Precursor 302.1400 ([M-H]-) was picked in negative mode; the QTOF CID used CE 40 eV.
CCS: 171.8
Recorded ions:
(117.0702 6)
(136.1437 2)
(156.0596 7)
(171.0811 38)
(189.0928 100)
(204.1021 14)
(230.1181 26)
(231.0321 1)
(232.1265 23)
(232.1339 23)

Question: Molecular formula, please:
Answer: C17H21NO4
Question: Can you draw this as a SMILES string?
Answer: O=C(O)C1CN(C(=O)C2(Cc3ccccc3)CCC2)CCO1
